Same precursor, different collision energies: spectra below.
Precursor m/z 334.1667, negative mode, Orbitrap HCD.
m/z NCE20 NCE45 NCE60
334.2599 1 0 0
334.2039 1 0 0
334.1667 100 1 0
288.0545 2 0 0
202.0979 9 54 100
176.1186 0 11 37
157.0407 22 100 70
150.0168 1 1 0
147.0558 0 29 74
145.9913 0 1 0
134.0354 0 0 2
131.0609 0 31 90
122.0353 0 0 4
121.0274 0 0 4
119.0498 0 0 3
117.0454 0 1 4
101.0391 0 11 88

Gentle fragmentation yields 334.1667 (C19H20N5O-) as the main ion, while stronger fragmentation makes 202.0979 (C11H12N3O-) the main ion.
1. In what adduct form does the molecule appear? [M-H]-
2. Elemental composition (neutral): C19H21N5O
3. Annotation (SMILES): C12CCC(C1)CC2c1cc(NC(=O)Cc2[nH]nc3ccccc23)n[nH]1
